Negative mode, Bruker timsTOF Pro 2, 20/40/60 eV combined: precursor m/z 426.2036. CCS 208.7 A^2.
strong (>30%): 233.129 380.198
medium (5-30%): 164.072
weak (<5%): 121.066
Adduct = [M+HCOO]-
Formula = C22H27N3O3
Name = 4-(3-methoxy-4-methylbenzoyl)-N-(2-phenylethyl)piperazine-1-carboxamide
Smiles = COc1cc(C(=O)N2CCN(C(=O)NCCc3ccccc3)CC2)ccc1C
